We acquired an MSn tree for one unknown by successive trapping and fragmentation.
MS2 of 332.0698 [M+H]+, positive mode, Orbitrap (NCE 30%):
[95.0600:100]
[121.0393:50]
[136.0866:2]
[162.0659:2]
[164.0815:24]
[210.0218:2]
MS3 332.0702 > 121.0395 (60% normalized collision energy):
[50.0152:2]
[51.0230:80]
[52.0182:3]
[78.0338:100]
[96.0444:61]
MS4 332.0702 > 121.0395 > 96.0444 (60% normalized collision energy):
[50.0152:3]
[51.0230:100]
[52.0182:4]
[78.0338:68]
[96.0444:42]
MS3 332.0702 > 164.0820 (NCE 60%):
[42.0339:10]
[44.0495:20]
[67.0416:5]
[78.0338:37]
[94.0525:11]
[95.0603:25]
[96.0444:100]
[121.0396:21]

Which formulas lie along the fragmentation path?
C15H14N3O4S+ -(C9H9NO3S)-> C6H5N2O+
C15H14N3O4S+ -(C7H4O3S)-> C8H10N3O+
1. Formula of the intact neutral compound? C15H13N3O4S
2. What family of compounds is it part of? Benzothiazines
3. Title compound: piroxicam
4. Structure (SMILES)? CN1C(C(=O)Nc2ccccn2)=C(O)c2ccccc2S1(=O)=O
